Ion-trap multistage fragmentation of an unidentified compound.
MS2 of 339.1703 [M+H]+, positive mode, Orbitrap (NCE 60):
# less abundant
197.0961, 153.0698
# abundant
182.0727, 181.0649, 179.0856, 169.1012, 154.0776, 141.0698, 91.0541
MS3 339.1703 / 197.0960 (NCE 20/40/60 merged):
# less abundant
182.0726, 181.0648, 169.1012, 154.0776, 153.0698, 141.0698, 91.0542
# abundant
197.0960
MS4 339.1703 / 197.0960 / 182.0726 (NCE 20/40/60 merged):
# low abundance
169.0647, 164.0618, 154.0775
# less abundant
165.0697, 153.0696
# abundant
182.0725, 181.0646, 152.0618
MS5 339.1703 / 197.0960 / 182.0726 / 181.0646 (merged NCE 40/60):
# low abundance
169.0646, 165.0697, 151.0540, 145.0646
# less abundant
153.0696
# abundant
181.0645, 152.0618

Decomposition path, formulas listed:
C20H23N2O3+, minus C6H10N2O2 gives C14H13O+, minus CH3 gives C13H10O+, minus H gives C13H9O+
formula	C20H22N2O3
smiles	Cc1ccc(Oc2ccccc2CNC(=O)C2CCNC(=O)C2)cc1
